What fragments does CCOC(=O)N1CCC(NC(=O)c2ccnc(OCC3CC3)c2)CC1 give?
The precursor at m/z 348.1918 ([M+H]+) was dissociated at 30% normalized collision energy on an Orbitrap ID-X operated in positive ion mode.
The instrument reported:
medium (5-30%):
55.054 [C4H7+] 84.081 [C5H10N+] 122.024 [C6H4NO2+] 128.071 [C6H10NO2+] 139.050 [C6H7N2O2+] 156.102 [C8H14NO2+] 176.071 [C10H10NO2+] 205.097 [C11H13N2O2+] 294.145 [C14H20N3O4+] 302.150 [C16H20N3O3+]
large (30-100%):
248.103 [C12H14N3O3+] 266.114 [C12H16N3O4+]
